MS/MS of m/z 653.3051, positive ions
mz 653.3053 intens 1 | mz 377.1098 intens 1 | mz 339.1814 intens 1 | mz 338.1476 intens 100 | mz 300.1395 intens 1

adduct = [2M+Na]+
formula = C17H21N3O3
precursor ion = C34H42N6NaO6+
instrument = Bruker timsTOF Pro 2
collision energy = 20 eV
ccs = 262.5
